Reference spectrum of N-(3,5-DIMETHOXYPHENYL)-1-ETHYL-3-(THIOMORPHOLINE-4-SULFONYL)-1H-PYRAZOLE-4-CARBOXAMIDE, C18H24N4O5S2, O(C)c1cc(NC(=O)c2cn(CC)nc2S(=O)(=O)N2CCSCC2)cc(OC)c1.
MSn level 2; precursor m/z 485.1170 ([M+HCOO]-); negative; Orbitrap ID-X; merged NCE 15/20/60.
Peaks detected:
strong (>30%): 439.111 379.108 274.119 200.049 95.061 58.996
medium (5-30%): 77.965 44.998
